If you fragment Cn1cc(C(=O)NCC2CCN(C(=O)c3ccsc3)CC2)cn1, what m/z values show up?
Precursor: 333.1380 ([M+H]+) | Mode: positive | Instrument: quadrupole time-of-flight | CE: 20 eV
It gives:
      mass        int
---------------------
  333.1395        100
  251.0862          8
  208.0799          3
  110.9909         12
  109.0406         71
   98.0976         12
